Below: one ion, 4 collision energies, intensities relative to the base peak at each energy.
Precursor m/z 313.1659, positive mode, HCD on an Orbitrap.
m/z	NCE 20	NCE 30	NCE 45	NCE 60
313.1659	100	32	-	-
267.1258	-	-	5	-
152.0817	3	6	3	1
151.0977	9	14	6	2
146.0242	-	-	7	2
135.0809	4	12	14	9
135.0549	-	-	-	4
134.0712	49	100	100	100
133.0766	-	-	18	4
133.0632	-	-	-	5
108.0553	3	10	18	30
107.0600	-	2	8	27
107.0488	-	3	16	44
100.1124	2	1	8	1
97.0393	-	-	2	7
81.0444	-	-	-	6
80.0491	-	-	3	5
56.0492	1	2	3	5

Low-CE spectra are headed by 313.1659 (C17H21N4O2+); high-CE spectra are headed by 134.0712 (C7H8N3+).
adduct: [M+H]+
fragments: 151.0977 C7H11N4+, 135.0809 C9H11O+, 134.0712 C7H8N3+, 108.0553 C5H6N3+, 107.0600 C6H7N2+, 107.0488 C7H7O+
formula: C17H20N4O2
name: 2-(4-ethoxyphenyl)-N-[1-(pyrazin-2-yl)azetidin-3-yl]acetamide
smiles: CCOc1ccc(CC(=O)NC2CN(c3cnccn3)C2)cc1
